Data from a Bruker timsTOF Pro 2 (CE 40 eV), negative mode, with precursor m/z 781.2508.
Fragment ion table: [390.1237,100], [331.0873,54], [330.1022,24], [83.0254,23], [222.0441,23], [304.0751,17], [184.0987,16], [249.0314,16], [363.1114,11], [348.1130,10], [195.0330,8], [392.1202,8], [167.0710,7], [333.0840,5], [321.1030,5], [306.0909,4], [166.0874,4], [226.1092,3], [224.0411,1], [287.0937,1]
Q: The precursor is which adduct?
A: [2M-H]-
Q: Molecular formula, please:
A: C19H22ClN3O4
Q: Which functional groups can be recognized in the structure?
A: carboxylic acid; amide; benzene ring; aryl chloride
Q: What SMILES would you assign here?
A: Cc1nc(C(NC(=O)CC2CCC(C(=O)O)CC2)c2ccc(Cl)cc2)no1
